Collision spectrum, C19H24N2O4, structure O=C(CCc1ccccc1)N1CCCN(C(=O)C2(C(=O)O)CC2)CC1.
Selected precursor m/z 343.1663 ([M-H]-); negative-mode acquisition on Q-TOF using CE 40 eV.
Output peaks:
70.0662, 19 (C4H8N-) / 83.0501, 12 (C5H7O-) / 84.0456, 76 (C4H6NO-) / 103.0555, 7 (C8H7-) /
110.0612, 100 (C6H8NO-) / 124.0773, 4 (C7H10NO-) / 131.0506, 22 (C9H7O-) / 141.1030, 8 (C7H13N2O-) /
148.0766, 34 (C9H10NO-) / 167.1189, 43 (C9H15N2O-) / 174.0917, 4 (C11H12NO-) / 231.1511, 7 (C14H19N2O-)
Collision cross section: 187.0
